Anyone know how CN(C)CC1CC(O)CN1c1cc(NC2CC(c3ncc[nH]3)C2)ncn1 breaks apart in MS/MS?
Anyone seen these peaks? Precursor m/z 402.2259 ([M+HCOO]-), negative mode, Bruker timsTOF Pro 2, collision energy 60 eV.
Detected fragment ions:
m/z: 149.083 | I: 100 / m/z: 177.078 | I: 74 / m/z: 262.167 | I: 66 / m/z: 177.075 | I: 52 / m/z: 159.066 | I: 51 / m/z: 93.044 | I: 48 / m/z: 236.149 | I: 40 / m/z: 151.062 | I: 27
